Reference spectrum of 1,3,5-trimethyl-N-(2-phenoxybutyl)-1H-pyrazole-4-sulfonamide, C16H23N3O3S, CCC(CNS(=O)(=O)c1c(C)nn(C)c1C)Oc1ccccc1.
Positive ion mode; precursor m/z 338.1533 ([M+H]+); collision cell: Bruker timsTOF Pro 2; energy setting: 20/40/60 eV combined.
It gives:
mz:110.0846 int:97 <C6H10N2+>
mz:171.0231 int:74
mz:173.0388 int:999
mz:188.0495 int:137
mz:189.0569 int:70
mz:202.0652 int:115
mz:244.1121 int:100 <C10H18N3O2S+>
mz:338.1540 int:241 <C16H24N3O3S+>
CCS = 170.9
